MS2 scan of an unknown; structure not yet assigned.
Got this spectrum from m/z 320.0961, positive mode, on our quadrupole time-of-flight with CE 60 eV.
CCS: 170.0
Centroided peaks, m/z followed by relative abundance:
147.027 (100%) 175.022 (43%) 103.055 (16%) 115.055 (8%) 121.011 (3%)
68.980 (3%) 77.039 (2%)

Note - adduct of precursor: [M+H]+. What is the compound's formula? C16H17NO4S. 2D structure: COC(=O)C1(NC(=O)c2sc3ccccc3c2C)CCOC1. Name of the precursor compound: methyl 3-(3-methyl-1-benzothiophene-2-amido)oxolane-3-carboxylate.
